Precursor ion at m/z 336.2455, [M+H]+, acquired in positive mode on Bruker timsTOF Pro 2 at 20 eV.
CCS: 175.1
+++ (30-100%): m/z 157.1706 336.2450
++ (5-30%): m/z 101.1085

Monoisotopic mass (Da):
335.2373
Possible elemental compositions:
C19H30FN3O (+2.8 ppm), C19H33N3S (-3.9 ppm), C18H38ClNS (-9.3 ppm); 12 CHNOPSFCl formulas within 10 ppm
What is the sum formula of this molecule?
C19H30FN3O
Label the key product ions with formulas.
157.1706 C9H21N2+; 101.1085 C5H13N2+
SMILES:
CC(Cc1ccc(F)cc1)NC(=O)N1CCCN(C(C)(C)C)CC1
